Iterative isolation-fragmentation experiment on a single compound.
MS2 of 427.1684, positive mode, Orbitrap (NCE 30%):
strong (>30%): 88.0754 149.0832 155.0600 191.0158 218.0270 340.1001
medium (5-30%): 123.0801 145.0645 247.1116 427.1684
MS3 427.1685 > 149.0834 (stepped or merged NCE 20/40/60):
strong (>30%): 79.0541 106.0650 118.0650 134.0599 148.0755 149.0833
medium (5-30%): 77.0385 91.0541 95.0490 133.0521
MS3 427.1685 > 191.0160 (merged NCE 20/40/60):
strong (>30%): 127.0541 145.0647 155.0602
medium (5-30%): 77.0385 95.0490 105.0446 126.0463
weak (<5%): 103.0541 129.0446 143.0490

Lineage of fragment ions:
C23H27N2O4S+ -(C14H16NO3S)-> C9H11NO+
C23H27N2O4S+ -(C13H20N2O2)-> C10H7O2S+
{"adduct": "[M+H]+", "formula": "C23H26N2O4S", "smiles": "c1ccc2ccccc2c1S(=O)(=O)NCC(c1cccc(OC)c1)N1CCOCC1"}
